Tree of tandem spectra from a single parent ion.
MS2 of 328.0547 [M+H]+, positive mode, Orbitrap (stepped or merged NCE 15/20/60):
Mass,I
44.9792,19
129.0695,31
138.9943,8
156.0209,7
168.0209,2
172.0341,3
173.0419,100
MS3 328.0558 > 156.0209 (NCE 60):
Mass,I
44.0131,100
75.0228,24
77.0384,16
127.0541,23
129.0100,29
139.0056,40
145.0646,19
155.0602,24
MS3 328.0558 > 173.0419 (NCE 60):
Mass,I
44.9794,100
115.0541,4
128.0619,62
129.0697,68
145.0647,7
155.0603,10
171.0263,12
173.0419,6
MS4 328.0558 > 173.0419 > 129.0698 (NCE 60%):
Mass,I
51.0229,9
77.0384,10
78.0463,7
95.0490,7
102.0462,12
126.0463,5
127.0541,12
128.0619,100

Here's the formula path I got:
C18H15ClNOS+ -(C11H8S)-> C7H7ClNO+
C18H15ClNOS+ -(C7H6ClNO)-> C11H9S+ -(CS)-> C10H9+
Molecular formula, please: C18H14ClNOS
Structure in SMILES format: c1cc(Cl)cc(C(=O)NCc2ccccc2-c2ccsc2)c1
